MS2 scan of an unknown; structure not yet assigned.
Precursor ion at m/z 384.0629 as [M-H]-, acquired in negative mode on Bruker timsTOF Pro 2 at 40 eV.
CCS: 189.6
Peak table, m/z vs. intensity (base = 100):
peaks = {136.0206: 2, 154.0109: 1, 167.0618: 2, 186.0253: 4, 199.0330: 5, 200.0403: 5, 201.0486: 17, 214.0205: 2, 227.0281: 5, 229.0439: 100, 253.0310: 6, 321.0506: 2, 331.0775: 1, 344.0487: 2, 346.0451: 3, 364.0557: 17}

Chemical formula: C19H13F2N3O2S
Annotation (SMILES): Cc1nc(-c2ccco2)nc2sc(C(=O)Nc3ccc(F)cc3F)c(C)c12
